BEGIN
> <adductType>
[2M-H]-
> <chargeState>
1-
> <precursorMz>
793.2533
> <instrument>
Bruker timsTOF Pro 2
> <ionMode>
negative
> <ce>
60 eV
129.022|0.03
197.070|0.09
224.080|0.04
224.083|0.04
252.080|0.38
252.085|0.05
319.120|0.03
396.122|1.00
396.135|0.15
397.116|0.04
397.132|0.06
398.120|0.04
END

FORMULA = C20H20ClN5O2
SMILES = Cc1nn(CC(=O)NCc2ccc(C(=O)Nc3ccncc3)cc2)c(C)c1Cl
